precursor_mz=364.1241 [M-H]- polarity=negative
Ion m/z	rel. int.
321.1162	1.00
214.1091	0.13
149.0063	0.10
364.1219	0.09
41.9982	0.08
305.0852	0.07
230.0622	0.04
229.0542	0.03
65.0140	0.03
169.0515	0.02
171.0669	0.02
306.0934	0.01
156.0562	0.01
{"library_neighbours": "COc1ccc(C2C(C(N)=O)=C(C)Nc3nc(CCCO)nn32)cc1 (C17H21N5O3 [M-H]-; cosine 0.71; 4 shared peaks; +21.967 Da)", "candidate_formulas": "C19H19N5OS (+0.9 ppm), C10H23Cl2F2N7O (+1.2 ppm), C12H22F3NO8 (+4.5 ppm); 43 CHNOPSFCl formulas within 5 ppm", "formula": "C19H19N5OS", "fragments": "305.0852 C17H13N4S-, 149.0063 C8H5OS-, 41.9982 CNO-", "groups": "amide; nitrile; thioether; benzene ring; pyridine", "smiles": "CCc1c(C#N)c(SC(C(N)=O)c2ccccc2)nc(N(C)C)c1C#N", "instrument": "Orbitrap ID-X", "collision_energy": "stepped or merged NCE 15/20/60"}
